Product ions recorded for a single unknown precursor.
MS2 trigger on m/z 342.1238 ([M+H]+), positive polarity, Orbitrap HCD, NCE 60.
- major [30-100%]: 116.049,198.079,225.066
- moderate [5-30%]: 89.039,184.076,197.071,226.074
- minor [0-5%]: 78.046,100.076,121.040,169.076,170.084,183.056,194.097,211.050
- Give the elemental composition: C21H15N3O2
- Common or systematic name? 4-{[8-methyl-5-oxopyrido[2,3-b][1,5]benzoxazepin-6(5H)-yl]methyl}benzonitrile
- Putative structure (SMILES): Cc1ccc2c(c1)N(Cc1ccc(C#N)cc1)C(=O)c1cccnc1O2
